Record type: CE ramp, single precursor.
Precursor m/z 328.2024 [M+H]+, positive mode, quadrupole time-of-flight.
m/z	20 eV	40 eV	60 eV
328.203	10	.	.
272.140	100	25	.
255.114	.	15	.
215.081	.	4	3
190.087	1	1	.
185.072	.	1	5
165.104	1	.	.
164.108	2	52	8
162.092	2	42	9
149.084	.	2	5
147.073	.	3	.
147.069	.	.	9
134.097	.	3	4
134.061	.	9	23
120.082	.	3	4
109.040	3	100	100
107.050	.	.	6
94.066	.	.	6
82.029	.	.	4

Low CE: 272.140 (C15H18N3O2+) most intense. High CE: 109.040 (C5H5N2O+) most intense.
{"fragments": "272.140 C15H18N3O2+, 255.114 C15H15N2O2+, 164.108 C10H14NO+, 162.092 C10H12NO+, 134.061 C8H8NO+, 109.040 C5H5N2O+", "formula": "C19H25N3O2", "smiles": "c1(C(=O)N2CC(C)Oc3cc(C)ccc32)cn(C(C)(C)C)nc1C", "name": "4-(1-tert-butyl-3-methyl-1H-pyrazole-4-carbonyl)-2,7-dimethyl-3,4-dihydro-2H-1,4-benzoxazine"}
